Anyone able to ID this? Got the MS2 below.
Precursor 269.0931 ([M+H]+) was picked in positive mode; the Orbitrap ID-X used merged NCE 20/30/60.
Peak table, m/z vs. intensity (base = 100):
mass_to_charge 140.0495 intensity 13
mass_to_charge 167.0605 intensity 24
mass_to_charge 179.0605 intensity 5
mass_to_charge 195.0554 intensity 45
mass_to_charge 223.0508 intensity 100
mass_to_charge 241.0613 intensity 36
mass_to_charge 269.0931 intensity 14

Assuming [M+H]+, what neutral mass results? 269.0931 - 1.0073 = 268.0858 Da.
There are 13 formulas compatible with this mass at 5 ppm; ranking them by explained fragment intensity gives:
C15H12N2O3 +3.8 ppm, 100%
C7H13F5N2O3 +4.4 ppm, 83%
C7H14ClFN6O2 +2.8 ppm, 81%
C8H18ClN4O2P +0.9 ppm, 67%
With C15H12N2O3, the peak at m/z 167.0605 becomes C11H7N2+; with C7H13F5N2O3 it stays unassigned.
C15H12N2O3 accounts for the largest share of fragment intensity and is selected (+3.8 ppm, RDBE 11).
Key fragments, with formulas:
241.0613 C13H9N2O3+, loss of ethylene (C2H4)
223.0508 C13H7N2O2+, loss of ethanol (C2H6O)
195.0554 C12H7N2O+, loss of C3H6O2 (methyl acetate or propionic acid)
179.0605 C12H7N2+, loss of C3H6O3
167.0605 C11H7N2+, loss of C4H6O3
With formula C15H12N2O3, the structure that explains the spectrum is CCOC(=O)c1c[nH]c2c(ccc3cccnc32)c1=O.
